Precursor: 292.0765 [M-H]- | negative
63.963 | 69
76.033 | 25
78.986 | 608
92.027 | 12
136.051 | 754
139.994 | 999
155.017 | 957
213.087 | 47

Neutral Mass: 293.0834
Candidate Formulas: C8H18F2NO6P (-0.7 ppm), C13H15N3O3S (+1.2 ppm), C12H17ClFNO4 (+2.6 ppm), C11H12FN7S (-7.2 ppm); 43 CHNOPSFCl formulas within 10 ppm
Formula: C13H15N3O3S
Rdbe: 8
Smiles: Cc1n[nH]c(C)c1NC(=O)c1ccc(S(C)(=O)=O)cc1
Instrument: Bruker timsTOF Pro 2
Collision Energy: 40 eV
Ccs: 172.1
